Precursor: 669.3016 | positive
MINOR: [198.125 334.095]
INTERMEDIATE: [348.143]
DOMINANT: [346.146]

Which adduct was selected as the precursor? [2M+Na]+. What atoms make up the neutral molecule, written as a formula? C17H25NO3S. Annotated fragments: 346.146 C17H25NNaO3S+. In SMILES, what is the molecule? CC(C)S(=O)(=O)CC(=O)N1CCCCC1Cc1ccccc1. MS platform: Bruker timsTOF Pro 2. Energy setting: 40 eV. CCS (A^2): 249.6.
